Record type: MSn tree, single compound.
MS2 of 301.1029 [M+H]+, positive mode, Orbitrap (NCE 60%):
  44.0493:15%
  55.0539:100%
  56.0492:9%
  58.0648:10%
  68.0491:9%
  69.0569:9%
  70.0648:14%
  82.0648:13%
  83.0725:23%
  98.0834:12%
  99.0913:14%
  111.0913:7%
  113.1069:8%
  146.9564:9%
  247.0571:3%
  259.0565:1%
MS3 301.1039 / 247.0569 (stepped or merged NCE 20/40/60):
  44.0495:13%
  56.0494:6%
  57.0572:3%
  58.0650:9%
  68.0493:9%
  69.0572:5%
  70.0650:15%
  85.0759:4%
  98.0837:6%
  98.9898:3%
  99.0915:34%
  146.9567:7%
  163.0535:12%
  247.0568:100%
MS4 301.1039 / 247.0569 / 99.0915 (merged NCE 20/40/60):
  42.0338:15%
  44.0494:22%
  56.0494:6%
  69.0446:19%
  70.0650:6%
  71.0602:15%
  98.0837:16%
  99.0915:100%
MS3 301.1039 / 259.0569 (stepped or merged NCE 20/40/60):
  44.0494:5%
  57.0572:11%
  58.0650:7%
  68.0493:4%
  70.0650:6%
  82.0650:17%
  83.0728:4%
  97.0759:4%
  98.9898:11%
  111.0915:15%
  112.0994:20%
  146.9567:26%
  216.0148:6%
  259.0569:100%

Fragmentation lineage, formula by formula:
C13H21N2O2S2+, minus C4H6 gives C9H15N2O2S2+, minus C4H4O2S2 gives C5H11N2+
C13H21N2O2S2+, minus C3H6 gives C10H15N2O2S2+
1. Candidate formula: C13H20N2O2S2
2. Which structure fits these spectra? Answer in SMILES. O=S(=O)(c1cccs1)N1CCCN(C2CCC2)CC1
